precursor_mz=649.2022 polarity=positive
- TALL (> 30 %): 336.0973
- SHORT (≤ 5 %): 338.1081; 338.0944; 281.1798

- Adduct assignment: [2M+Na]+
- Which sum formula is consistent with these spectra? C16H15N3O4
- Which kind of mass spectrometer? Bruker timsTOF Pro 2
- CE: 40 eV
- Collision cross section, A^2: 246.4
